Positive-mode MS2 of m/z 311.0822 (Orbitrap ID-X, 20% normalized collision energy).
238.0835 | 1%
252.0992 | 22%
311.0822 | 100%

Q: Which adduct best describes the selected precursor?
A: [M+H]+
Q: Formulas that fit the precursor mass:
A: C13H10N8S (0.0 ppm), C14H15ClF4O (+0.5 ppm), C9H15FN4O5S (+0.7 ppm), C12H11F5N2O2 (+2.8 ppm), C11H17Cl2FN4O (-4.6 ppm); 33 CHNOPSFCl formulas within 5 ppm
Q: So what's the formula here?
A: C13H10N8S
Q: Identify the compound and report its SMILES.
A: Cn1c(Sc2ncc(C#N)c(N)n2)nnc1-c1ccncc1
